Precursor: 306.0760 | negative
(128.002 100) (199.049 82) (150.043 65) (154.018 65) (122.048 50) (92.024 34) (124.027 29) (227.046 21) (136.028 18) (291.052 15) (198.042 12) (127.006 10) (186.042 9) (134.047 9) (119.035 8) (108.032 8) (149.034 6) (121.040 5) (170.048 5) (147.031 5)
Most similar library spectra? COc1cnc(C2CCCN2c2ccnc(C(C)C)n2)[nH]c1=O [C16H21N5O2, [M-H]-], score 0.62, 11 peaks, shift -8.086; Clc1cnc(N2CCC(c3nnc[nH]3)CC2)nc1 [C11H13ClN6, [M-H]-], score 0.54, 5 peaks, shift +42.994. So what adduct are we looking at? [M-H]-. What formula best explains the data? C13H14ClN5O2. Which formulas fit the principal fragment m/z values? 154.018 C6H5ClN3-, 128.002 C4H3ClN3-, 92.024 C4H2N3-. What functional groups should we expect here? methoxy, pyrrolidine, pyrimidine, aryl chloride. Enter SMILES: COc1cnc(C2CCCN2c2ncncc2Cl)[nH]c1=O. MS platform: Bruker timsTOF Pro 2. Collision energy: 40 eV. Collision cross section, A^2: 181.1.
